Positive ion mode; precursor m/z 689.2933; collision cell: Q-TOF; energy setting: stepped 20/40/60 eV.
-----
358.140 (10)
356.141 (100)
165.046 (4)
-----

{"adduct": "[2M+Na]+", "formula": "C17H23N3O2S", "smiles": "Cc1nc(CN(C)C(=O)NC(C)COc2ccccc2C)cs1"}
